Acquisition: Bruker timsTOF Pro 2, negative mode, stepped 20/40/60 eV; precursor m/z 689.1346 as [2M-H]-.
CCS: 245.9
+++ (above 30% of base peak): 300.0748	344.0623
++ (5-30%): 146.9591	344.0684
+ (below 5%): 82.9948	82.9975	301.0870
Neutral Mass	345.0705
Formula	C14H19NO5S2
Name	4-{[3-cyclobutyl-3-(methoxymethyl)azetidin-1-yl]sulfonyl}thiophene-2-carboxylic acid
Smiles	COCC1(C2CCC2)CN(S(=O)(=O)c2csc(C(=O)O)c2)C1
